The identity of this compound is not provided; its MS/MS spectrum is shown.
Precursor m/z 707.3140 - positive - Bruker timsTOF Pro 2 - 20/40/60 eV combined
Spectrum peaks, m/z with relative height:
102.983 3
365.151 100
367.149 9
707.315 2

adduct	[2M+Na]+
formula	C16H26N2O4S
groups	sulfone
smiles	CC1(C)CCC(c2nc(C3(S(C)(=O)=O)CCOCC3)no2)CC1
name	5-(4,4-dimethylcyclohexyl)-3-(4-methanesulfonyloxan-4-yl)-1,2,4-oxadiazole
